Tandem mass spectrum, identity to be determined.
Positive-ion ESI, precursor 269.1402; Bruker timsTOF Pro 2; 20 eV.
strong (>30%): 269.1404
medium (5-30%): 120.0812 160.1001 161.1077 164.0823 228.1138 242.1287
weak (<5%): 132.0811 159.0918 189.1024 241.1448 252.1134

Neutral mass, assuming [M+H]+: 269.1402 - 1.0073 = 268.1329 Da.
Mass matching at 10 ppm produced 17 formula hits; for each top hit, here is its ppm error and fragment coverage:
C7H18ClFN8 +0.8 ppm, 90%
C15H16N4O +1.9 ppm, 100%
C12H17FN4O2 -2.4 ppm, 81%
C8H13FN10 +7.7 ppm, 63%
The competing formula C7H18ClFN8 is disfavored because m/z 241.1448, explained by C15H16N4O as C14H17N4+, is not a subformula ion of it.
Highest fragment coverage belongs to C15H16N4O, which deviates by +1.9 ppm and has RDBE 10.
Interpretation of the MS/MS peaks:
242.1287 C14H16N3O+, loss of hydrogen cyanide (CHN)
228.1138 C13H14N3O+, loss of acetonitrile (C2H3N)
164.0823 C8H10N3O+, loss of C7H7N
161.1077 C10H13N2+, loss of C5H4N2O
160.1001 C10H12N2+, loss of C5H5N2O
Assign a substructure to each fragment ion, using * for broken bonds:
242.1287 *c1nc(C)oc1N1CCN(c2ccccc2)CC1
228.1138 *c1nc(*)c(N2CCN(c3ccccc3)CC2)o1
161.1077 *N1CCN(c2ccccc2)CC1
160.1001 *N1CCN(c2ccccc2)CC1
The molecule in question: 2-methyl-5-(4-phenylpiperazin-1-yl)-1,3-oxazole-4-carbonitrile (C15H16N4O), SMILES Cc1nc(C#N)c(N2CCN(c3ccccc3)CC2)o1.
